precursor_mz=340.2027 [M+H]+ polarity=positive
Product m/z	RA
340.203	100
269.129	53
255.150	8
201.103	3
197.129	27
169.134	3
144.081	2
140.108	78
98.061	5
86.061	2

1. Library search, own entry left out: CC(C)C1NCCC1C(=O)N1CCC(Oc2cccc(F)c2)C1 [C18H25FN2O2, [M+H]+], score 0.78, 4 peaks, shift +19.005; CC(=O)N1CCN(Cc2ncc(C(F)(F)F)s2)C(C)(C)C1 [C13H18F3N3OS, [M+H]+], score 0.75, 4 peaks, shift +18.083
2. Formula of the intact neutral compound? C20H25N3O2
3. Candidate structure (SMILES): c1ccc2cccc(NC(=O)CNC(=O)C3CCNC3C(C)C)c2c1
4. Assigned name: N-(naphthalen-1-yl)-2-{[2-(propan-2-yl)pyrrolidin-3-yl]formamido}acetamide
5. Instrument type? Bruker timsTOF Pro 2
6. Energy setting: 20 eV
7. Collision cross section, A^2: 190.3
